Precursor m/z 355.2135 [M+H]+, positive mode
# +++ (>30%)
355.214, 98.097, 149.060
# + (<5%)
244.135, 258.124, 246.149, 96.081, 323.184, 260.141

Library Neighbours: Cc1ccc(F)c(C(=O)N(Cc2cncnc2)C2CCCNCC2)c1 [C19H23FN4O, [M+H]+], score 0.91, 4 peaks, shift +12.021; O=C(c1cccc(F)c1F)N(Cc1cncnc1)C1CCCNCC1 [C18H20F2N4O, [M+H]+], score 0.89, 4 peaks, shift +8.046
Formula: C20H26N4O2
Smiles: C(=O)(c1ccc(COC)cc1)N(Cc1cncnc1)C1CCCNCC1
Instrument: Bruker timsTOF Pro 2
Collision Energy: 20 eV
Ccs: 193.2
